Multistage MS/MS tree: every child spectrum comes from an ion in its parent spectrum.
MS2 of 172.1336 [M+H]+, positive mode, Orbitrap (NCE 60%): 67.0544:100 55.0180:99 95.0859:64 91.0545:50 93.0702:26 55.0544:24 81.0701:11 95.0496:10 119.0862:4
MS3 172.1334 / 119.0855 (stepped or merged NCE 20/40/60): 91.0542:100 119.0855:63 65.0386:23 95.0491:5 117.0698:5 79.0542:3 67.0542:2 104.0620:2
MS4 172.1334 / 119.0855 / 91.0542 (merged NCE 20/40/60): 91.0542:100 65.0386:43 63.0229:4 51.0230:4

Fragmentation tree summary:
C9H18NO2+, minus H7NO2 gives C9H11+, minus C2H4 gives C7H7+
What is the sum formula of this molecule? C9H17NO2
Inferred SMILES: NCC1(CC(=O)O)CCCCC1
Which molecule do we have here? gabapentin
